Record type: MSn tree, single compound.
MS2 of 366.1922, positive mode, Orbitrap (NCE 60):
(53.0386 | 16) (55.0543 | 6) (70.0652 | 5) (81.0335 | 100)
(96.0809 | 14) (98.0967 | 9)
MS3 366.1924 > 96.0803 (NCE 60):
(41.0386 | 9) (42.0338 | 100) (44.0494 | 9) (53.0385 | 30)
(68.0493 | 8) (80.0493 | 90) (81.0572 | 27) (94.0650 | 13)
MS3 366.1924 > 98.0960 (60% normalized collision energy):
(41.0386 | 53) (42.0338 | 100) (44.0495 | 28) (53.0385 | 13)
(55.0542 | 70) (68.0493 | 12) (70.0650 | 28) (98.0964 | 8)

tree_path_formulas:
C20H24N5O2+ -(C14H14N4O2)-> C6H10N+
C20H24N5O2+ -(C14H12N4O2)-> C6H12N+
Precursor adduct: [M+H]+
Determine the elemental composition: C20H23N5O2
Connectivity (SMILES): CN1CCC(N(Cc2ccco2)C(=O)c2cccc(-n3cccn3)n2)CC1
Compound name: N-[(furan-2-yl)methyl]-N-(1-methylpiperidin-4-yl)-6-(1H-pyrazol-1-yl)pyridine-2-carboxamide
